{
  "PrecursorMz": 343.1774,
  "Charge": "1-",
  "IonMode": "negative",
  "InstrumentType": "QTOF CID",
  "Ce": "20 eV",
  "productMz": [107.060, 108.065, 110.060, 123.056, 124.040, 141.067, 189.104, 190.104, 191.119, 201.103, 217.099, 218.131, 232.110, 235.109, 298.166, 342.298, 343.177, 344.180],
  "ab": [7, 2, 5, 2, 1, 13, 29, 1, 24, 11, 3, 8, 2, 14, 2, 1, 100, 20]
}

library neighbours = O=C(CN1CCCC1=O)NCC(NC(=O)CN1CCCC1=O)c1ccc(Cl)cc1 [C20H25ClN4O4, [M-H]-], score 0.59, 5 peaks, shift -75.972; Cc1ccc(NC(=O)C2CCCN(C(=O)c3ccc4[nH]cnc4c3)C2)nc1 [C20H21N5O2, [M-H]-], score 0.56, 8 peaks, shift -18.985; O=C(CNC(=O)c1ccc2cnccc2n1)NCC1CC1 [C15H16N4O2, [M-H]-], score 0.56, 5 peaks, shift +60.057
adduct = [M-H]-
neutral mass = 344.1848
candidate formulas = C18H24N4O3 (-0.5 ppm), C15H28ClF3N2O (+1.3 ppm), C11H24N10OS (-2.5 ppm); 44 CHNOPSFCl formulas within 10 ppm
formula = C18H24N4O3
smiles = Cc1cccc(NC(=O)C2CCCN(C(=O)C3CCCC(=O)N3)C2)n1
